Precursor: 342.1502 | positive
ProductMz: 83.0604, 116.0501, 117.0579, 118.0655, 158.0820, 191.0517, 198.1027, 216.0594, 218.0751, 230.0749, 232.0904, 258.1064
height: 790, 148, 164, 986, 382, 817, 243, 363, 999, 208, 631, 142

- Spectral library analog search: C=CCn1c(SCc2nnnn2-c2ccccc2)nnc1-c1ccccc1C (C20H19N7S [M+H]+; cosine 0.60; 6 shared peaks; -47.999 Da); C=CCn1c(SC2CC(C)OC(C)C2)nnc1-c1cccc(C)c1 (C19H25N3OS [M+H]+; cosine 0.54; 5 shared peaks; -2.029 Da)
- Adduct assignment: [M+H]+
- Monoisotopic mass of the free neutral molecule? 341.1423
- Which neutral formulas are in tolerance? C16H19N7S (+1.9 ppm), C12H27N3O4S2 (-4.0 ppm), C11H25FN5O2PS (-6.3 ppm), C16H16FN7O (+8.5 ppm); 49 CHNOPSFCl formulas within 10 ppm
- Molecular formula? C16H19N7S
- What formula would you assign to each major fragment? 258.1064 C14H16N3S+; 232.0904 C12H14N3S+; 230.0749 C12H12N3S+; 218.0751 C11H12N3S+; 216.0594 C11H10N3S+; 198.1027 C12H12N3+; 191.0517 C9H9N3S+
- Which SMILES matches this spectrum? C=CCn1c(SC(C)c2nnnn2C)nnc1-c1ccccc1C
- Instrument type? Bruker timsTOF Pro 2
- Energy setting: 40 eV
- CCS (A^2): 174.6
